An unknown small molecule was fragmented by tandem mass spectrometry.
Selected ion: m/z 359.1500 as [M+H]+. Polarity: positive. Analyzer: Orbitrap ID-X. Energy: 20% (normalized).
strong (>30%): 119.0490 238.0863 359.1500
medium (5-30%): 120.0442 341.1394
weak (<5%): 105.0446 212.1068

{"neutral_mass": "358.1430", "formula": "C21H18N4O2", "smiles": "Cc1cccc(C(=O)Nc2ccc(C(=O)NN=Cc3cccnc3)cc2)c1"}
